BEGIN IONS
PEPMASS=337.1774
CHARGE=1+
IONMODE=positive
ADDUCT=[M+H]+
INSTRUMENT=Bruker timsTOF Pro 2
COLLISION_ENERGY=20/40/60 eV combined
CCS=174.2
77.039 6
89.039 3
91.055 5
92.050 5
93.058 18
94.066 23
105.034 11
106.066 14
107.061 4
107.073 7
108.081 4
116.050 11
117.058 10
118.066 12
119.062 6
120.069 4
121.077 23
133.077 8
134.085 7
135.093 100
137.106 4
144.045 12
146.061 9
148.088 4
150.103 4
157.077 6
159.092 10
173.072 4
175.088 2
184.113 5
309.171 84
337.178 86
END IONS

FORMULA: C18H20N6O
GROUPS: amide; aniline nitrogen; benzene ring; pyridine
SMILES: CN(Cc1ccc(N(C)C)nc1)C(=O)c1cccc(-n2ccnn2)c1
